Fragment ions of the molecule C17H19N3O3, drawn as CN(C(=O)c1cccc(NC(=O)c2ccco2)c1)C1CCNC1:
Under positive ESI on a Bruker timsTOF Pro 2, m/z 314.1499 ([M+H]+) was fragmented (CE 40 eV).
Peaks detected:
Mz:95.0137; I:0.12; label:C5H3O2+,
Mz:115.0553; I:0.05,
Mz:130.0661; I:0.22; label:C9H8N+,
Mz:131.0497; I:0.04; label:C9H7O+,
Mz:158.0608; I:0.25; label:C10H8NO+,
Mz:168.0462; I:0.04; label:C11H6NO+,
Mz:186.0558; I:0.40; label:C11H8NO2+,
Mz:214.0504; I:1.00; label:C12H8NO3+
CCS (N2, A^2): 183.1
